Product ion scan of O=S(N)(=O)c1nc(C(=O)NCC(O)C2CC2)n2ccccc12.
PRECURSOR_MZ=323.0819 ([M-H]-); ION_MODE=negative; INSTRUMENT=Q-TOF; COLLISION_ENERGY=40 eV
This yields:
(77.9666) 0.50, (78.9747) 0.02, (103.9690) 0.02, (117.0453) 1.00, (148.0516) 0.04, (196.0182) 0.36
